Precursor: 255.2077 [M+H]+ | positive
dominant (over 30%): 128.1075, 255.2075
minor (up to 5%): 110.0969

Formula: C14H26N2O2
Fragments: 128.1075 C7H14NO+
Smiles: CC(C(=O)NC1CCCCC1)N1CCC(CO)C1
Instrument: Bruker timsTOF Pro 2
Collision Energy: stepped 20/40/60 eV
